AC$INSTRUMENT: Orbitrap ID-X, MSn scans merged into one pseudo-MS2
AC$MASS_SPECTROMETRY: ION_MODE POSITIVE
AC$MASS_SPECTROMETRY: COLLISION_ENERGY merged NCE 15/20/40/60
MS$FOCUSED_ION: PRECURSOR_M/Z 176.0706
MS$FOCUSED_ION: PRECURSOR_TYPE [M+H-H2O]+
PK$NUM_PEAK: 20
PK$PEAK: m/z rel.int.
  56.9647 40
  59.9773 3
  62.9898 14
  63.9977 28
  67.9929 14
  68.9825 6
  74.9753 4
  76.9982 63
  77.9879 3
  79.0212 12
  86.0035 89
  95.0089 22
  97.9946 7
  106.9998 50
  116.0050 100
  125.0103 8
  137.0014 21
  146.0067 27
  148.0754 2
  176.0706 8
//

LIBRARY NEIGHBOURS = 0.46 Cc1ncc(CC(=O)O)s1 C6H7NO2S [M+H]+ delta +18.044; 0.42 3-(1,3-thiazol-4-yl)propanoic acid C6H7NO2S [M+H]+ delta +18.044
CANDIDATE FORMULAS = C10H11NO3 (0.0 ppm), C8H13F2NS (+1.1 ppm), C5H12ClN5O (+4.4 ppm)
FORMULA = C10H11NO3
SMILES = CCC(=O)Nc1cccc(C(=O)O)c1
